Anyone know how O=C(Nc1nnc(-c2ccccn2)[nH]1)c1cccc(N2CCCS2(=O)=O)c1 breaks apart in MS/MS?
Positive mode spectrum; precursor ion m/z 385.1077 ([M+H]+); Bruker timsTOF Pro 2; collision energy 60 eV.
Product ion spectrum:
- abundant: 104.0499 [C7H6N+], 117.0578 [C8H7N+], 132.0452 [C8H6NO+]
- less abundant: 77.0388 [C6H5+], 105.0704, 132.0813 [C9H10N+], 224.0384 [C10H10NO3S+], 275.1039 [C15H11N6+]
CCS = 194.7
